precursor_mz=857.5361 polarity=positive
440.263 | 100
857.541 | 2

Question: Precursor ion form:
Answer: [2M+Na]+
Question: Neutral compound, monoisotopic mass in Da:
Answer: 417.2740
Question: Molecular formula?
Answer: C22H35N5O3
Question: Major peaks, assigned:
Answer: 440.263 C22H35N5NaO3+
Question: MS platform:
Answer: Bruker timsTOF Pro 2
Question: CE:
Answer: 20/40/60 eV combined
Question: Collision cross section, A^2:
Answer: 285.6
